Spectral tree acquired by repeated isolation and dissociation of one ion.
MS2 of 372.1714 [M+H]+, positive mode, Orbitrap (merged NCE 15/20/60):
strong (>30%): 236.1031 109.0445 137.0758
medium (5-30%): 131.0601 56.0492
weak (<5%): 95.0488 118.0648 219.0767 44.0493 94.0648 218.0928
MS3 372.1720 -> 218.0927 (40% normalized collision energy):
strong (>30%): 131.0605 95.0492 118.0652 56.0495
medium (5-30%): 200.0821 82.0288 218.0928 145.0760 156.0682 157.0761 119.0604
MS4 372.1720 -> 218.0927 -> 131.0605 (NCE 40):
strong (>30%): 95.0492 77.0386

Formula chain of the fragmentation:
C20H23FN3O3+ -(C9H11FO)-> C11H12N3O2+ -(C3H5NO2)-> C8H7N2+
Q: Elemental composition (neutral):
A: C20H22FN3O3
Q: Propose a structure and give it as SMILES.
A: c1(-c2ccccc2)noc(=O)n1CC(O)CNC(C)(C)c1cccc(F)c1
